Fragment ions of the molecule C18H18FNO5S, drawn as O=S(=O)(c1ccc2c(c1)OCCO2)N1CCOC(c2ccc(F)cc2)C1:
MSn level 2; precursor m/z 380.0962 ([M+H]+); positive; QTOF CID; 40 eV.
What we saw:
| m/z | rel. int. | ion |
|---|---|---|
| 270.069 | 13 |  |
| 181.091 | 26 |  |
| 164.088 | 20 | C10H11FN+ |
| 151.040 | 17 |  |
| 150.072 | 79 | C9H9FN+ |
| 147.061 | 14 | C10H8F+ |
| 136.053 | 19 |  |
| 135.060 | 14 | C9H8F+ |
| 135.045 | 100 |  |
| 123.025 | 25 | C7H4FO+ |
| 109.045 | 22 | C7H6F+ |
| 107.013 | 24 | C6H3O2+ |
